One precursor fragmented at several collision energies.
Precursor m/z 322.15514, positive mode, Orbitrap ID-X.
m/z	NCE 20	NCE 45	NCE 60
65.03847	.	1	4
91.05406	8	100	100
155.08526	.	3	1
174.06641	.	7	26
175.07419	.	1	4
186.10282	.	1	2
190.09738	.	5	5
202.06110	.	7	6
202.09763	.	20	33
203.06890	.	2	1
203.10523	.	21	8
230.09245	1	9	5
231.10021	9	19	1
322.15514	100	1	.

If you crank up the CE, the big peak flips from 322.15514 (C19H20N3O2+) to 91.05406 (C7H7+).
1. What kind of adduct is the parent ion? [M+H]+
2. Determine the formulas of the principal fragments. 231.10021 C12H13N3O2+; 203.10523 C11H13N3O+; 202.09763 C11H12N3O+; 174.06641 C9H8N3O+; 91.05406 C7H7+
3. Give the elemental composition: C19H19N3O2
4. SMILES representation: CCn1ccnc(Nc2ccc(OCc3ccccc3)cc2)c1=O
